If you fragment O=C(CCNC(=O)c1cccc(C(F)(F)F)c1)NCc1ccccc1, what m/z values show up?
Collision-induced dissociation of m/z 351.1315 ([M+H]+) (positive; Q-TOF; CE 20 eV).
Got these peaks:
91.055 (48, C7H7+), 108.081 (42, C7H10N+), 162.092 (13, C10H12NO+), 173.021 (13, C8H4F3O+), 202.048 (19, C9H7F3NO+), 244.058 (100, C11H9F3NO2+), 334.106 (2, C18H15F3NO2+), 351.131 (19, C18H18F3N2O2+)
